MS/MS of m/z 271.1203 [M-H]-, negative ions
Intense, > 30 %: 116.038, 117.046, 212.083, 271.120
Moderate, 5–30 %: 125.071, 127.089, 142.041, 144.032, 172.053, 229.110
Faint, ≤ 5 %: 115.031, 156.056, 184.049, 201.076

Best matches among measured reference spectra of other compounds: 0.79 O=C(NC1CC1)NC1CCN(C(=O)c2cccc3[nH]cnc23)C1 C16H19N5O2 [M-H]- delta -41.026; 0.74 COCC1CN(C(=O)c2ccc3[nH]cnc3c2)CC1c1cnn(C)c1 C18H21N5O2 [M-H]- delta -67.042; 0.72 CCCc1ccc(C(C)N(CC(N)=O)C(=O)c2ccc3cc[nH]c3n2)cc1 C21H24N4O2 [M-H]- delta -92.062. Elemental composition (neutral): C14H16N4O2. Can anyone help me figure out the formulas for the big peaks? 229.110 C12H13N4O-, 212.083 C12H10N3O-, 142.041 C8H4N3-, 117.046 C7H5N2-, 116.038 C7H4N2-. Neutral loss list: C2H2O (ketene) to 229.110. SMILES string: CC(=O)NC1CCN(C(=O)c2ccc3nc[nH]c3c2)C1. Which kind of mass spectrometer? Bruker timsTOF Pro 2. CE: 40 eV. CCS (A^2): 166.9.
